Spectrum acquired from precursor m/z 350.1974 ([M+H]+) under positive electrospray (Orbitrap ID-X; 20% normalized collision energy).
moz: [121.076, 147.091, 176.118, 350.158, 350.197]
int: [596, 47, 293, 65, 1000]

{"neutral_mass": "349.1903", "formula": "C20H23N5O", "precursor_ion": "C20H24N5O+", "fragments": "176.118 C10H14N3+; 147.091 C9H11N2+; 121.076 C7H9N2+", "smiles": "O=C(CN1CCN(c2ccccn2)CC1)N1N=CCC1c1ccccc1", "name": "1-(5-phenyl-4,5-dihydro-1H-pyrazol-1-yl)-2-[4-(pyridin-2-yl)piperazin-1-yl]ethanone"}
